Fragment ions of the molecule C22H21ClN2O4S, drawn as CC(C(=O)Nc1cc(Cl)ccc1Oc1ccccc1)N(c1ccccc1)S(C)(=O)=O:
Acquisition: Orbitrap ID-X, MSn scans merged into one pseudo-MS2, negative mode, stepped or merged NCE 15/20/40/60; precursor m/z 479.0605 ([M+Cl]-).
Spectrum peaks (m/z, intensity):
dominant (> 30 %): 443.0848 [C22H20ClN2O4S-] 224.0386 [C10H10NO3S-] 218.0374 [C12H9ClNO-]. intermediate (5–30 %): 365.1072 [C21H18ClN2O2-] 170.0278 [C7H8NO2S-] 78.9857 [CH3O2S-] 63.9621 [O2S-] 60.9752 [CHOS-]. minor (≤ 5 %): 363.0916 130.0662 [C9H8N-] 92.0506 [C6H6N-] 41.0031.
